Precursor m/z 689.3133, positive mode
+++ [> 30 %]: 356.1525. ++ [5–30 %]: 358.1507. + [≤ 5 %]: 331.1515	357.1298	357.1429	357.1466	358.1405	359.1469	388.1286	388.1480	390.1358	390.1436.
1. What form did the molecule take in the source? [2M+Na]+
2. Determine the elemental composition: C16H23N5OS
3. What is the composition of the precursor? C32H46N10NaO2S2+
4. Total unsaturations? 8
5. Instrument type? Bruker timsTOF Pro 2
6. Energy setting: 20/40/60 eV combined
7. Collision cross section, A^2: 251.9
